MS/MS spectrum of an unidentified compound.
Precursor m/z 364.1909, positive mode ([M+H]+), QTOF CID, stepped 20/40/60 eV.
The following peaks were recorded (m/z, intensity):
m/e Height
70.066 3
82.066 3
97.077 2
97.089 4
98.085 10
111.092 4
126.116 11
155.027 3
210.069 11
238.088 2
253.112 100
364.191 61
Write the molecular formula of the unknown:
C18H26ClN5O
What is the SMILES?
CCn1c(C)nnc1CN1CCN(CCOc2ccccc2Cl)CC1
Exam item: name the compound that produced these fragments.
1-[2-(2-chlorophenoxy)ethyl]-4-[(4-ethyl-5-methyl-4H-1,2,4-triazol-3-yl)methyl]piperazine
